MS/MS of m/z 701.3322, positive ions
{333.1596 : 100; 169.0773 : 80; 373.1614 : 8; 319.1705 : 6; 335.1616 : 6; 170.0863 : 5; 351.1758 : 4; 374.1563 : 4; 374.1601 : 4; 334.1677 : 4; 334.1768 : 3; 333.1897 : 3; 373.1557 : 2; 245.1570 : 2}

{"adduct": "[2M+H]+", "formula": "C18H23FN2O4", "precursor_ion": "C36H47F2N4O8+", "fragments": "169.0773 C8H10FN2O+", "smiles": "C(=O)(O)CC1(CC(=O)Nc2cc(NC(C)=O)ccc2F)CCCCC1", "instrument": "Bruker timsTOF Pro 2", "collision_energy": "40 eV", "ccs": "250.9"}
